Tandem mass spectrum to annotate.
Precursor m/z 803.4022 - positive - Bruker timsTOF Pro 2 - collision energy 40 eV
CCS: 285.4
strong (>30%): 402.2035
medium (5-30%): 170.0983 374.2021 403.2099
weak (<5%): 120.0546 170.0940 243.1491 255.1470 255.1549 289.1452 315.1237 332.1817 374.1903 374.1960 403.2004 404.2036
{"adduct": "[2M+H]+", "formula": "C22H23N7O", "smiles": "CCCNC(=O)c1nnn(-c2cccc3c2CCN(c2ncccc2C#N)C3)c1C"}
